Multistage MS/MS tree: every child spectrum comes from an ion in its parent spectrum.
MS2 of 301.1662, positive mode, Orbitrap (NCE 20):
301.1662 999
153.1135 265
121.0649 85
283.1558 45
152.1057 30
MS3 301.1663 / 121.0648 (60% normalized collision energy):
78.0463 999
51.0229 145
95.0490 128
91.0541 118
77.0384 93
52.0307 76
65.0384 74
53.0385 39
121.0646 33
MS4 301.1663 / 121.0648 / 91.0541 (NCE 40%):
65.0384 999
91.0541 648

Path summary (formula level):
C16H21N4O2+, minus C8H12N4O gives C8H9O+, minus CH2O gives C7H7+
- Fragmented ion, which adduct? [M+H]+
- Give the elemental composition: C16H20N4O2
- Tentative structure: COc1ccc(CC(=O)NCc2ccnc(N(C)C)n2)cc1
